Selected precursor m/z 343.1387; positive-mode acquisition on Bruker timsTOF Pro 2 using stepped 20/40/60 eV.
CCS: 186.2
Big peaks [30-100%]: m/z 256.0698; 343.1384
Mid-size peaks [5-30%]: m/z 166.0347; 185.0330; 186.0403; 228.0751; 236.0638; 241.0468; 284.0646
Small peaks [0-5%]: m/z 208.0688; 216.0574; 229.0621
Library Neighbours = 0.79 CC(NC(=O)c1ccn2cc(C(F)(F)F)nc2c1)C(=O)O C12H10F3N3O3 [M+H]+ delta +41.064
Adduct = [M+H]+
Formula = C15H17F3N4O2
Precursor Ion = C15H18F3N4O2+
Groups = amide; pyridine; imidazole; trifluoromethyl
Smiles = CC(C)NC(=O)C(C)NC(=O)c1ccc2nc(C(F)(F)F)cn2c1
Name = N-(propan-2-yl)-2-{[2-(trifluoromethyl)imidazo[1,2-a]pyridin-6-yl]formamido}propanamide
